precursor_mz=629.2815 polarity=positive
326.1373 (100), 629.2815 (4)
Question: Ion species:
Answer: [2M+Na]+
Question: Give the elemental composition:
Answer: C17H21NO4
Question: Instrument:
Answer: Bruker timsTOF Pro 2
Question: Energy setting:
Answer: 20 eV
Question: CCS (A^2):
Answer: 243.7
